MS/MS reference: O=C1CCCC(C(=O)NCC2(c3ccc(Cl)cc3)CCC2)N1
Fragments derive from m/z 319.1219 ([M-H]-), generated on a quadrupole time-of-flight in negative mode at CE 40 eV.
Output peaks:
# S (>30%)
129.0706 / 165.0473 / 166.0447 / 291.0926
# M (5-30%)
96.0453 / 108.0452 / 139.0307 / 151.0544 / 153.0653 / 153.0699 / 319.1219
# W (<5%)
101.0408 / 103.0539 / 137.0148 / 283.1499
CCS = 180.2
